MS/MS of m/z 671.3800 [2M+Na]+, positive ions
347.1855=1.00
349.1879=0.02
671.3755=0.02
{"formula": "C19H24N4O", "instrument": "Bruker timsTOF Pro 2", "collision_energy": "20 eV", "ccs": "253.5"}
